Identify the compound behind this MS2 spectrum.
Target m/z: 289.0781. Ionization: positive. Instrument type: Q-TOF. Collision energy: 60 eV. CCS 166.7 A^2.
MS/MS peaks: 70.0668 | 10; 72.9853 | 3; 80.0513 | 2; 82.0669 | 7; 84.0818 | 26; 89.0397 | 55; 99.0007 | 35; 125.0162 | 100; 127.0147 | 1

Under [M+H]+, neutral M equals 289.0781 - 1.0073 = 288.0708 Da.
Elemental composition C12H17ClN2O2S (+3.1 ppm, RDBE 5), picked from 52 formulas within 10 ppm.
Assigned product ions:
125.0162 C5H5N2S+, loss of C7H13ClO2
99.0007 C3H3N2S+, loss of C9H15ClO2
89.0397 C7H5+, loss of C5H13ClN2O2S
84.0818 C5H10N+, loss of C7H8ClNO2S
70.0668 C4H8N+, loss of C8H10ClNO2S; pyrrolinium (proline/pyrrolidine immonium)
Cleavage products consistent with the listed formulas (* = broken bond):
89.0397 *c1ccc(*)c(C)c1
84.0818 *CC1CCCN1
70.0668 *C1CCCN1
Identification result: 4-chloro-2-methyl-N-[(pyrrolidin-2-yl)methyl]benzene-1-sulfonamide (C12H17ClN2O2S) with SMILES Cc1cc(Cl)ccc1S(=O)(=O)NCC1CCCN1.
FYI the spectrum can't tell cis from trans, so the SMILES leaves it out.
